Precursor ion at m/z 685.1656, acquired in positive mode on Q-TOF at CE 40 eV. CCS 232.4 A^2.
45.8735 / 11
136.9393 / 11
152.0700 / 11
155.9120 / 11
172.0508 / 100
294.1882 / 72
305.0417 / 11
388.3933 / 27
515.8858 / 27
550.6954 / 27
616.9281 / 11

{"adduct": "[2M+H]+", "neutral_mass": "342.0787", "formula": "C16H14N4O3S", "fragments": "172.0508 C9H6N3O+", "rdbe": "12", "smiles": "c1cc(S(C)(=O)=O)ccc1NC(=O)c1ccccc1-n1ccnn1"}
